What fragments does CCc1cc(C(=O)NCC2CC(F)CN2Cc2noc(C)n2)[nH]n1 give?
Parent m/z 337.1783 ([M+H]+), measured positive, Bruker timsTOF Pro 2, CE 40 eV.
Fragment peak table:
strong (>30%): 94.0659 114.0720 123.0560 224.1201
medium (5-30%): 102.0722 156.0934
weak (<5%): 82.0659
